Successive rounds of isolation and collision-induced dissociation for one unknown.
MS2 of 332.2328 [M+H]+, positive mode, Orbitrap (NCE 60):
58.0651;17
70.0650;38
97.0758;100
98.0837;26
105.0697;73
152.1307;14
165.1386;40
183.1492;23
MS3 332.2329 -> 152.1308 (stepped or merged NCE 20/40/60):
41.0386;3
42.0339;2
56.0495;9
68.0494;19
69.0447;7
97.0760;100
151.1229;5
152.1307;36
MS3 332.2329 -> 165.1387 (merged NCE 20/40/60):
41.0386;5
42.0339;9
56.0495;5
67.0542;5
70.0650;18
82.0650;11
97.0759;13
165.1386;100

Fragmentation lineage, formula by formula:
C19H30N3O2+ -(C10H14NO2)-> C9H16N2+
C19H30N3O2+ -(C9H13NO2)-> C10H17N2+
FORMULA	C19H29N3O2
SMILES	Cc1ccc(CNC(=O)CN2CCN(CC(O)C3CC3)CC2)cc1
